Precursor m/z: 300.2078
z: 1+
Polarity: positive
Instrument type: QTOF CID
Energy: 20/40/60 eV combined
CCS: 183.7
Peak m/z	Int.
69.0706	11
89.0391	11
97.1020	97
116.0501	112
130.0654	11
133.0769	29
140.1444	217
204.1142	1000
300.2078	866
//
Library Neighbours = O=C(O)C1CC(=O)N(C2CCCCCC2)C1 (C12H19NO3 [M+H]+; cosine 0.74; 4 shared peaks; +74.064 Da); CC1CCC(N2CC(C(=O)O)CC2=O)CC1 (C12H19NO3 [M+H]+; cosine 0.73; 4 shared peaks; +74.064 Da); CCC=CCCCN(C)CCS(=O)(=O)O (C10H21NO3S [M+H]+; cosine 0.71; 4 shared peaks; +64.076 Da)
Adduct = [M+H]+
Neutral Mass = 299.1998
Formula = C18H25N3O
Smiles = CC1CCCC(N(C)CC(=O)NCc2ccc(C#N)cc2)C1
